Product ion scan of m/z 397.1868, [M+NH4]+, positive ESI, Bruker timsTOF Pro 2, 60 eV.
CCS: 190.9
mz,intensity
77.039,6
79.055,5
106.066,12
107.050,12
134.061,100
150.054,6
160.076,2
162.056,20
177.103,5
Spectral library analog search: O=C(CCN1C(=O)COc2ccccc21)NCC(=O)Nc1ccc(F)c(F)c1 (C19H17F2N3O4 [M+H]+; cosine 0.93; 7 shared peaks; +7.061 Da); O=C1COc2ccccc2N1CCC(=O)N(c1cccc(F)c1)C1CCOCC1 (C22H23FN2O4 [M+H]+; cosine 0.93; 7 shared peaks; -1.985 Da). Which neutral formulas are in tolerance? C21H21N3O4 (-0.6 ppm), C15H30N3O2PS2 (+3.3 ppm), C10H24ClF2N7O4 (-4.4 ppm), C18H28ClF2NOS (-4.9 ppm), C14H29F3NO3PS (-7.4 ppm); 91 CHNOPSFCl formulas within 10 ppm. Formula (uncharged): C21H21N3O4. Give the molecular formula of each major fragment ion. 177.103 C10H13N2O+, 162.056 C9H8NO2+, 150.054 C8H8NO2+, 134.061 C8H8NO+, 107.050 C7H7O+, 106.066 C7H8N+, 79.055 C6H7+, 77.039 C6H5+. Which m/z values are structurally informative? 77.039 = phenyl. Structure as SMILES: O=C(CCN1C(=O)COc2ccccc21)Nc1cccc(N2CCCC2=O)c1. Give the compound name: 3-(3-oxo-3,4-dihydro-2H-1,4-benzoxazin-4-yl)-N-[3-(2-oxopyrrolidin-1-yl)phenyl]propanamide.
